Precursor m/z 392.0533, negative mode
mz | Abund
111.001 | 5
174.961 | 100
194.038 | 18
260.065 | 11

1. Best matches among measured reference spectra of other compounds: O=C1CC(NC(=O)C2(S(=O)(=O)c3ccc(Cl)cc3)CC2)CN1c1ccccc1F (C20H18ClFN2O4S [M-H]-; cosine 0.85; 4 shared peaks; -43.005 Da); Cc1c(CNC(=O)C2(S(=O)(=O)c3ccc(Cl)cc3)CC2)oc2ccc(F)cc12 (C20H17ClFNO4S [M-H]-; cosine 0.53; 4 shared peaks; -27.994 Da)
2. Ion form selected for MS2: [M-H]-
3. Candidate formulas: C19H17ClFNO3S (+1.0 ppm), C19H15Cl2F2N3 (-1.4 ppm), C10H14F3N3O10 (-6.5 ppm), C11H18F2NO10P (-7.8 ppm), C10H21Cl2N5O5S (-8.8 ppm); 184 CHNOPSFCl formulas within 10 ppm
4. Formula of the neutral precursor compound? C19H17ClFNO3S
5. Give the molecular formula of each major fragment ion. 111.001 C6H4Cl-
6. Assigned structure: S(=O)(=O)(c1ccc(Cl)cc1)C1(C(=O)NC2CC2c2ccc(F)cc2)CC1
7. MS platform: Bruker timsTOF Pro 2
8. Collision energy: 40 eV
9. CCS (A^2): 206.5
